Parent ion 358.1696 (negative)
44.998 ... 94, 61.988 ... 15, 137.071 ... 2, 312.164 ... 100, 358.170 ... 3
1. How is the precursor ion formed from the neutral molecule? [M+HCOO]-
2. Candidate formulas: C14H21F2N5O (-0.1 ppm), C16H27NO3S (+0.7 ppm), C13H28FNO4S (-2.9 ppm); 11 CHNOPSFCl formulas within 5 ppm
3. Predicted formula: C16H27NO3S
4. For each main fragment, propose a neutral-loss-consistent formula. 312.164 C16H26NO3S-
5. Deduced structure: O=C(NC1CCS(=O)(=O)CC1)C1CCC2CCCCC2C1
6. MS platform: Orbitrap ID-X
7. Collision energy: NCE 20
